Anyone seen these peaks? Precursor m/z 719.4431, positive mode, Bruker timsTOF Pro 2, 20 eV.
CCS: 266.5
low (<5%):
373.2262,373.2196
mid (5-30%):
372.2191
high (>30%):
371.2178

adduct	[2M+Na]+
formula	C17H28N6O2
